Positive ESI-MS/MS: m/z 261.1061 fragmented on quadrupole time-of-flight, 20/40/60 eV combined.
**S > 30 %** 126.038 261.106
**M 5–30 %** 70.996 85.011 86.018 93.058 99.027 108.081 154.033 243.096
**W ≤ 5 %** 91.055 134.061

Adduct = [M+H]+
Candidate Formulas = C14H16N2OS (+1.9 ppm), C13H18ClFO2 (+3.4 ppm), C12H21O2PS (-4.5 ppm), C8H19Cl2FN4 (+6.7 ppm); 24 CHNOPSFCl formulas within 10 ppm
Formula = C14H16N2OS
Smiles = c1sc(CC(=O)Nc2ccc(C)cc2)nc1CC
Name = 2-(4-ethyl-1,3-thiazol-2-yl)-N-(4-methylphenyl)acetamide
